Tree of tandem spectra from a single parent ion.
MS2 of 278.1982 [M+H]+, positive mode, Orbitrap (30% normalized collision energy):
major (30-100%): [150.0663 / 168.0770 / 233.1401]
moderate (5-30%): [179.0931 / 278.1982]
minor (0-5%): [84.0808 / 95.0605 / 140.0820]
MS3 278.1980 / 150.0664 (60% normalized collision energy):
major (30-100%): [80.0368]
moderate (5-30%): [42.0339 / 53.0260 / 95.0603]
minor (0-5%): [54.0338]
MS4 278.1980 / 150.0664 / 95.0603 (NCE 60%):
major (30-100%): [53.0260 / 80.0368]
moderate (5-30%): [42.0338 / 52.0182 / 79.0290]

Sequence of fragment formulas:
C14H24N5O+, minus C7H16N2 gives C7H8N3O+, minus C2HNO gives C5H7N2+
- Molecular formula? C14H23N5O
- What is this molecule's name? 5-[3-(dimethylamino)piperidine-1-carbonyl]-N,N-dimethylpyrazin-2-amine
- What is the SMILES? CN(C)c1cnc(C(=O)N2CCCC(N(C)C)C2)cn1
